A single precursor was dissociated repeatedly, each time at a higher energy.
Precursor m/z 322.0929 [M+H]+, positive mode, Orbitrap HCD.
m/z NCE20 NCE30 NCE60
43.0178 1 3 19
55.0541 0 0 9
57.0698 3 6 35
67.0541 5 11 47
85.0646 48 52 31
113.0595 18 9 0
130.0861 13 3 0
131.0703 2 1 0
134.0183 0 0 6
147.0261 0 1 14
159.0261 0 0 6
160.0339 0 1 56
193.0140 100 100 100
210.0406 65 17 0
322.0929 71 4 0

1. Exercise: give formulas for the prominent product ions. 210.0406 C10H12NS2+, 193.0140 C10H9S2+, 130.0861 C6H12NO2+, 113.0595 C6H9O2+, 85.0646 C5H9O+, 67.0541 C5H7+, 57.0698 C4H9+, 43.0178 C2H3O+
2. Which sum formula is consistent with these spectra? C16H19NO2S2
3. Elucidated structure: O=C(NCCc1ccc(-c2ccsc2)s1)C1CCOCC1
